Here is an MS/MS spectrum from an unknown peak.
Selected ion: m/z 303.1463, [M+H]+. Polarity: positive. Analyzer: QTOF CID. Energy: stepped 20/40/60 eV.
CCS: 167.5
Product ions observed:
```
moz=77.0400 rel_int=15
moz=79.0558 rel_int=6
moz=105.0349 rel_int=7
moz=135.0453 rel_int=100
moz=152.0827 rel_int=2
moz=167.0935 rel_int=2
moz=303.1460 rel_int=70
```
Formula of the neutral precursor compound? C15H18N4O3. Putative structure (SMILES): c1cc(CNCC2CCC(c3ncn[nH]3)O2)c2c(c1)OCO2.
